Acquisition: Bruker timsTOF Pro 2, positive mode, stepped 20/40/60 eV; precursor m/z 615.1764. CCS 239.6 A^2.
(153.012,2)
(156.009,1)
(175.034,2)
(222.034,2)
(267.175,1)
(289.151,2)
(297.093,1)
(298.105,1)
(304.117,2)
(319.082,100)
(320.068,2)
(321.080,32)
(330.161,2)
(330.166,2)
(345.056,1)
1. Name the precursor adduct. [2M+Na]+
2. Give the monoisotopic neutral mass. 296.0928
3. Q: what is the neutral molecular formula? C14H17ClN2O3
4. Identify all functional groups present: amide, alcohol, benzene ring, piperidine, aryl chloride
5. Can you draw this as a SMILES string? Cc1cc(C(=O)N2CCCC(O)(C(N)=O)C2)ccc1Cl
